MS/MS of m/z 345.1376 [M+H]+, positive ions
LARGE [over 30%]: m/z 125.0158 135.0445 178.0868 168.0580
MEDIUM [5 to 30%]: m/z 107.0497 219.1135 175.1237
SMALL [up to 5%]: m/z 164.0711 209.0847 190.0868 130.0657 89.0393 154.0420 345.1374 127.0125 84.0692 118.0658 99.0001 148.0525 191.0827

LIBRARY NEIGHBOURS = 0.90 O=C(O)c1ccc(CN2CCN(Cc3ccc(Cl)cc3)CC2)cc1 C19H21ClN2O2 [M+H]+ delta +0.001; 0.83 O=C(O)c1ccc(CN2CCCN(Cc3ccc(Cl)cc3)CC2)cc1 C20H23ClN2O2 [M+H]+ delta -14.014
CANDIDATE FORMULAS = C14H24ClF3N2S (+0.7 ppm), C9H24N6O4S2 (+0.8 ppm), C19H21ClN2O2 (+3.4 ppm), C24H21Cl (-8.3 ppm), C19H18F2N2O2 (-9.6 ppm); 72 CHNOPSFCl formulas within 10 ppm
FORMULA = C19H21ClN2O2
DIAGNOSTIC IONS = 125.0158 = chlorobenzyl
NAME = 4-({4-[(2-chlorophenyl)methyl]piperazin-1-yl}methyl)benzoic acid
SMILES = O=C(O)c1ccc(CN2CCN(Cc3ccccc3Cl)CC2)cc1
INSTRUMENT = Bruker timsTOF Pro 2
COLLISION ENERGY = 40 eV
CCS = 187.1
